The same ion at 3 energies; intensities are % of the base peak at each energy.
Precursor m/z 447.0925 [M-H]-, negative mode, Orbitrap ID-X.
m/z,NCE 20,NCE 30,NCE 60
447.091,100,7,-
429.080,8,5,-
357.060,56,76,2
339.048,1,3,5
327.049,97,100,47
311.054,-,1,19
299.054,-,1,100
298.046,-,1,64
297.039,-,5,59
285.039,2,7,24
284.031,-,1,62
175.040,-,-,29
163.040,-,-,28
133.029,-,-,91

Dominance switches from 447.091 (C21H19O11-) to 299.054 (C16H11O6-) across the collision energy range.
Fragments	357.060 C18H13O8-, 327.049 C17H11O7-, 311.054 C17H11O6-, 299.054 C16H11O6-, 298.046 C16H10O6-, 297.039 C16H9O6-, 285.039 C15H9O6-, 284.031 C15H8O6-
Formula	C21H20O11
Class	Flavonoids / Flavonoid glycosides
Np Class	Shikimates and Phenylpropanoids > Flavonoids
Name	Orientin
Smiles	O=c1cc(-c2ccc(O)c(O)c2)oc2c(C3OC(CO)C(O)C(O)C3O)c(O)cc(O)c12
